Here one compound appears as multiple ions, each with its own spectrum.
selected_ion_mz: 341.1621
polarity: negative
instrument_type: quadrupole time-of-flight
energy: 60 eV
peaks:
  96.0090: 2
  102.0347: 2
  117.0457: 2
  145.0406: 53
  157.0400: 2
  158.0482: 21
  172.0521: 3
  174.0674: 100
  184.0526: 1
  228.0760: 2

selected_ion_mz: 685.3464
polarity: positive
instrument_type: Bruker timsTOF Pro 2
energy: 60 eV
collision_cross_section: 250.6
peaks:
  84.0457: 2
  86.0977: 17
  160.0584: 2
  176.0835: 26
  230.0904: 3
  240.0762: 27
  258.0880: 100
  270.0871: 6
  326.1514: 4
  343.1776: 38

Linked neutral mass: 342.1694 from 341.1621 as [M-H]-, 342.1696 from 685.3464 as [2M+H]+
1. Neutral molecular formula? C18H22N4O3
2. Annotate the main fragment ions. from the [M-H]- precursor, 174.0674 C9H8N3O-, 158.0482 C9H6N2O-, 145.0406 C8H5N2O-
3. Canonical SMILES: C1(=O)CC(C(=O)NCc2nc3ccccc3c(=O)[nH]2)CN1CC(C)C
